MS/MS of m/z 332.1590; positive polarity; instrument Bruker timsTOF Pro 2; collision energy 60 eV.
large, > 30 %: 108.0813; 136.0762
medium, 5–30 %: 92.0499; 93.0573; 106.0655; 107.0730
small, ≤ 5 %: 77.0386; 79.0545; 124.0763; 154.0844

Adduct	[M+H]+
Formula	C15H20F3N3O2
Smiles	Cc1ccc(CNC(=O)N2CCCC(C(F)(F)F)C2)c(=O)n1C
